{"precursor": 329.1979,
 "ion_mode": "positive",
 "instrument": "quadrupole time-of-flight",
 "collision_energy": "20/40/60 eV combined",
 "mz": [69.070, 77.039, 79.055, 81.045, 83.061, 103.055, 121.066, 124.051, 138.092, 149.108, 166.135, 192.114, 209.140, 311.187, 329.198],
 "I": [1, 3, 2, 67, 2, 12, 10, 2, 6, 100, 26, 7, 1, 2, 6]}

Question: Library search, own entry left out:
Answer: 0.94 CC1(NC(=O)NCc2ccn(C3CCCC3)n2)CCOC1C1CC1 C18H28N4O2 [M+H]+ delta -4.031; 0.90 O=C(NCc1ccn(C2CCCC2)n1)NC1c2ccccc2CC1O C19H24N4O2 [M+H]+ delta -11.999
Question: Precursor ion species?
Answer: [M+H]+
Question: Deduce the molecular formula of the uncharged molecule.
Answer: C18H24N4O2
Question: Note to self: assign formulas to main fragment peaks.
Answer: 166.135 C9H16N3+, 149.108 C9H13N2+, 81.045 C4H5N2+
Question: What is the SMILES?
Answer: c1cccc(C(CO)NC(=O)NCc2ccn(C3CCCC3)n2)c1
